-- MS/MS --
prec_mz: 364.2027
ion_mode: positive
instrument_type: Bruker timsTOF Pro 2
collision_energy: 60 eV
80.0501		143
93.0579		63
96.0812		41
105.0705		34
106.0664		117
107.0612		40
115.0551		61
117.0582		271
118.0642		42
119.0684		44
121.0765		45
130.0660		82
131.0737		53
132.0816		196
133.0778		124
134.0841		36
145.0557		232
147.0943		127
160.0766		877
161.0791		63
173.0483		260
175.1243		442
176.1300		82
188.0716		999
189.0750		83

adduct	[M+H]+
formula	C22H25N3O2
smiles	CC1(C)C(=O)Nc2ccc(C(=O)N3CCCCCC3c3ccncc3)cc21
